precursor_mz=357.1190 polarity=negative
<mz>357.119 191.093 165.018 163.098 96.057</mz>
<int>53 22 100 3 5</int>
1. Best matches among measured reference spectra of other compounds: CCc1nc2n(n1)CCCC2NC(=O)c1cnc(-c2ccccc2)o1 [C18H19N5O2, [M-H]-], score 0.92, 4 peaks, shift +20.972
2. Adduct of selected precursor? [M-H]-
3. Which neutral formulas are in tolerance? C18H19FN4OS (-0.2 ppm), C9H20ClFN8O4 (-4.8 ppm), C14H25ClF2N2O2S (-8.5 ppm); 89 CHNOPSFCl formulas within 10 ppm
4. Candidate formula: C18H19FN4OS
5. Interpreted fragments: 191.093 C9H11N4O-, 165.018 C9H6FS-, 96.057 C4H6N3-
6. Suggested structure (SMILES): CCc1nc2n(n1)CCCC2NC(=O)c1sc2cccc(F)c2c1C
7. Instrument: Bruker timsTOF Pro 2
8. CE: 20 eV
9. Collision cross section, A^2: 190.5
